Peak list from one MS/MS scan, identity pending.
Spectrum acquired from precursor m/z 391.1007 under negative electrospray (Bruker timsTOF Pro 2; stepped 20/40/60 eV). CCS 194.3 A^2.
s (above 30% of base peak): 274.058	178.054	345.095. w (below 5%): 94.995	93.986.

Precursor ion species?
[M+HCOO]-
Write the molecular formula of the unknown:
C14H22N2O4S2
Putative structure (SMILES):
CC(=O)NCCc1ccc(S(=O)(=O)N2CC(OC(C)C)C2)s1
